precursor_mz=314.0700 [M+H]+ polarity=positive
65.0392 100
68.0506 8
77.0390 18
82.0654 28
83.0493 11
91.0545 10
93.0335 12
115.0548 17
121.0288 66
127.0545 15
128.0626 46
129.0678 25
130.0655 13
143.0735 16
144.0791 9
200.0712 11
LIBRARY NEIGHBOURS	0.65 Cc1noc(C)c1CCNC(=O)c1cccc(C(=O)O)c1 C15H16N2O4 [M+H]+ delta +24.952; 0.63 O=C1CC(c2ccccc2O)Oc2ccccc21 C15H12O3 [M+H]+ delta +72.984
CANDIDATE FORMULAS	C10H17Cl2F4NO (+1.2 ppm), C13H15NO6S (+2.3 ppm), C7H14ClFN7O2P (+2.6 ppm), C22H7N3 (-4.1 ppm), C9H6F3N9O (-6.4 ppm); 63 CHNOPSFCl formulas within 10 ppm
FORMULA	C13H15NO6S
FRAGMENTS	121.0288 C7H5O2+, 93.0335 C6H5O+, 82.0654 C5H8N+, 77.0390 C6H5+, 65.0392 C5H5+
DIAGNOSTIC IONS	77.0390 = phenyl
SMILES	c12cccc(S(=O)(=O)N3CC(C)C(C(=O)O)C3)c1OCO2
INSTRUMENT	Bruker timsTOF Pro 2
COLLISION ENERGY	60 eV
CCS	161.3
